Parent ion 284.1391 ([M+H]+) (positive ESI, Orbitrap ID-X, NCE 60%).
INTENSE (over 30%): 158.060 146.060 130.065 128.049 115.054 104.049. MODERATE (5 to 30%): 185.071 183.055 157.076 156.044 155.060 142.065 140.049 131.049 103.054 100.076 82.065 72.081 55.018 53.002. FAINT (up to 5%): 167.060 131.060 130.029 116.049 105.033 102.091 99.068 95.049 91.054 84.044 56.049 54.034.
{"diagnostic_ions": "100.076 = methylene-morpholinium", "formula": "C16H17N3O2", "groups": "amide; benzene ring; morpholine; pyrimidine", "smiles": "CC1CN(C(=O)c2cncnc2-c2ccccc2)CCO1"}
